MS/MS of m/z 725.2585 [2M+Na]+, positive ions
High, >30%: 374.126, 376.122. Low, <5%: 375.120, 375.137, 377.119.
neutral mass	351.1350
formula	C17H22ClN3O3
rdbe	8
instrument	Bruker timsTOF Pro 2
collision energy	60 eV
ccs	252.9
